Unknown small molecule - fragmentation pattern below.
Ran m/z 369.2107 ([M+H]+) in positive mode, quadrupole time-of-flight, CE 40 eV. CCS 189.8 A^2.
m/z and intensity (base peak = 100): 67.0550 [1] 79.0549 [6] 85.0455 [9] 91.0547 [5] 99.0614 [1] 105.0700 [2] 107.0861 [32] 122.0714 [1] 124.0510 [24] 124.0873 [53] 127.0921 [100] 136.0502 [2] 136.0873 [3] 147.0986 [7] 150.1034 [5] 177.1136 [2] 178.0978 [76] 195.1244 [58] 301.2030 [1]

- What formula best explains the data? C18H26F2N4O2
- Translate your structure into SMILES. CC1CC(NC(=O)C2CC(F)(F)CCC2(C)C)C(=O)N1c1cnn(C)c1
